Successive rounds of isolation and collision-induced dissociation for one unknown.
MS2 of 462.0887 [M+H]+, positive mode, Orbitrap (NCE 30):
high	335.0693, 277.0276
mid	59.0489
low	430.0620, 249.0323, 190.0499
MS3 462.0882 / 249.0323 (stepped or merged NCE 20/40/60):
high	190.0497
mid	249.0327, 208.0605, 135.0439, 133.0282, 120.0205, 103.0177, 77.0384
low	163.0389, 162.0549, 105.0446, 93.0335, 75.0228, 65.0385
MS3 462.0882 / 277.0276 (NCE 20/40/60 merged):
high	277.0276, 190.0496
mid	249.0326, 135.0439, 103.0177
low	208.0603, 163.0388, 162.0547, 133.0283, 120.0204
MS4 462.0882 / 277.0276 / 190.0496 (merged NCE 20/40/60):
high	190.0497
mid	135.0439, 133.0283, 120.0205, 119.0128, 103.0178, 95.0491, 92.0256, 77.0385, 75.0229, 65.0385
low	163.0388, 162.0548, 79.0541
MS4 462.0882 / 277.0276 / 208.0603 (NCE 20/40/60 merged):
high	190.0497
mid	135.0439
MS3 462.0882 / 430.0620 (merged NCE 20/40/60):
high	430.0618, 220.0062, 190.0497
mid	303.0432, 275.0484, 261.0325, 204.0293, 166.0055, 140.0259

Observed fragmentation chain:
C21H21ClN3O5S+, minus C10H12ClNO2 gives C11H9N2O3S+
C21H21ClN3O5S+, minus C9H12ClNO gives C12H9N2O4S+
C21H21ClN3O5S+, minus CH4O gives C20H17ClN3O4S+
1. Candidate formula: C21H20ClN3O5S
2. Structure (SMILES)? c1ccc(Cl)c(NC(=O)CSc2nc3cc(C(=O)OC)ccc3c(=O)n2CCOC)c1
